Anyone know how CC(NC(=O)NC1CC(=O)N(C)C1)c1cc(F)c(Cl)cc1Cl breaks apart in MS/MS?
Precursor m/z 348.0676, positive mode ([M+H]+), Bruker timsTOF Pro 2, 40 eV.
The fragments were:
Tall [> 30 %] at m/z 98.061 190.983.
Medium [5–30 %] at m/z 115.088 155.007.
